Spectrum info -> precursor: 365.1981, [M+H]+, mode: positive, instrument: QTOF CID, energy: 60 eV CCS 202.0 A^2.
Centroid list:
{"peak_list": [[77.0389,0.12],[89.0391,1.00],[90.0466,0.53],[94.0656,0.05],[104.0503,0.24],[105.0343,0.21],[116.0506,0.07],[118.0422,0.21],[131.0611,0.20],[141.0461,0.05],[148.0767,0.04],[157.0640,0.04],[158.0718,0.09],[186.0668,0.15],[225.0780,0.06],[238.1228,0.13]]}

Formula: C21H24N4O2
Smiles: COc1ccc(C(C)(C)C)cc1NC(=O)c1ccc(Cn2cncn2)cc1
Name: N-(5-tert-butyl-2-methoxyphenyl)-4-[(1H-1,2,4-triazol-1-yl)methyl]benzamide
